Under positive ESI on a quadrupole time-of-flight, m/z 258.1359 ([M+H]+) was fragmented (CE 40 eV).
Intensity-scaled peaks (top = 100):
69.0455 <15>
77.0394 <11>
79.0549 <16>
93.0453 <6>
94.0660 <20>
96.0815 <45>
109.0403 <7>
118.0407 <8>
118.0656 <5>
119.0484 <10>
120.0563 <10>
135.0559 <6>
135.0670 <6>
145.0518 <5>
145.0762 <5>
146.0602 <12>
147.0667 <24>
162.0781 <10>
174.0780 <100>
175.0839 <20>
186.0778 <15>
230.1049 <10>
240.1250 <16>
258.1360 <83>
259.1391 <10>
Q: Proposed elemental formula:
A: C13H15N5O
Q: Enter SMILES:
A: C1CC12CN(c1cc(-n3ccnc3)ncn1)CC2O
